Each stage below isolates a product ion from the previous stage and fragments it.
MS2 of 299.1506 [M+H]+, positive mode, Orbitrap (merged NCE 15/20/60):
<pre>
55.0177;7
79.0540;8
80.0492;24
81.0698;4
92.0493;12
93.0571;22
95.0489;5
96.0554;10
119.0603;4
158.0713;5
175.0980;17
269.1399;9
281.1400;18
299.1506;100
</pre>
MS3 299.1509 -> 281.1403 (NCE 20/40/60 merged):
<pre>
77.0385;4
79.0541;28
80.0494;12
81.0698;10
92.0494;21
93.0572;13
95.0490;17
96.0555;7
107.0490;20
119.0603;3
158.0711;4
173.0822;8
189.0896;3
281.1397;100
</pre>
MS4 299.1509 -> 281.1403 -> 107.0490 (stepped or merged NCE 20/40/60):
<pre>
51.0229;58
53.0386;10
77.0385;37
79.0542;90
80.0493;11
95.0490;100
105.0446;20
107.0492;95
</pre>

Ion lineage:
C16H19N4O2+ -(H2O)-> C16H17N4O+ -(C9H10N4)-> C7H7O+
Write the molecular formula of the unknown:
C16H18N4O2
Top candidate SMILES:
C(c1ccncc1)n1cc(NC(=O)C2CC23CCOC3)cn1
